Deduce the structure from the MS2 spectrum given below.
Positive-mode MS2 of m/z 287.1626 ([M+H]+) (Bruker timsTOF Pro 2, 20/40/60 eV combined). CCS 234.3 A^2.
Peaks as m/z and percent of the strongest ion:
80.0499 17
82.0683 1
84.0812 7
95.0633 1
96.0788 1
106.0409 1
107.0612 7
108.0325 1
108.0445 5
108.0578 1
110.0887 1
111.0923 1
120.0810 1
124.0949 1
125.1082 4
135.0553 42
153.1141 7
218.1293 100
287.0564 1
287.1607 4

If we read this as [M+H]+, the neutral should be 287.1626 - 1.0073 = 286.1553 Da.
Candidates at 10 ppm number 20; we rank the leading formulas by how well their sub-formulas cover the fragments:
C14H18N6O +3.9 ppm, 97%
C13H22N2O5 +8.6 ppm, 76%
C9H18F4N6 +8.4 ppm, 56%
C16H21F3O +3.1 ppm, 51%
C18H22O3 -5.5 ppm, 51%
The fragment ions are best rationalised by C14H18N6O (delta +3.9 ppm, RDBE 9).
Top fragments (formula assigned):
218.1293 C12H16N3O+, loss of C2H3N3
135.0553 C7H7N2O+, loss of C7H12N4
107.0612 C6H7N2+, loss of C8H12N4O
84.0812 C5H10N+, loss of C9H9N5O
80.0499 C5H6N+, loss of C9H13N5O
Each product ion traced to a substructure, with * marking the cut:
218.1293 *CC1CCCN1C(=O)c1c[nH]nc1C1CC1
135.0553 *C(=O)c1c[nH]nc1C1CC1
107.0612 *c1c[nH]nc1C1CC1
84.0812 *CC1CCCN1*
Structure: C1CC1c1n[nH]cc1C(=O)N1CCCC1Cn1ccnn1 (C14H18N6O).
